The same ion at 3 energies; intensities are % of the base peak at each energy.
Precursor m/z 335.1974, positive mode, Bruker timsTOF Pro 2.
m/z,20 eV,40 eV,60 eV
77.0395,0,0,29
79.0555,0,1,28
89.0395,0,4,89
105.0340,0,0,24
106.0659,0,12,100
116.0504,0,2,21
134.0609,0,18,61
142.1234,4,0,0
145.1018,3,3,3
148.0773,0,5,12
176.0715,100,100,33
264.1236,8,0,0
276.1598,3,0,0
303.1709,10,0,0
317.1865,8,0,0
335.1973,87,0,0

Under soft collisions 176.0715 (C10H10NO2+) leads; under hard collisions 106.0659 (C7H8N+) leads.
Q: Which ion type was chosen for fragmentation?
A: [M+H]+
Q: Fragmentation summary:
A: 176.0715 C10H10NO2+, 148.0773 C9H10NO+, 134.0609 C8H8NO+, 116.0504 C8H6N+, 106.0659 C7H8N+, 105.0340 C7H5O+, 89.0395 C7H5+, 79.0555 C6H7+
Q: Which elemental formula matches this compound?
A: C18H26N2O4
Q: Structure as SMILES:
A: O1C(COC)CN(C(=O)c2ccc(CNC(C)=O)cc2)CC1(C)C
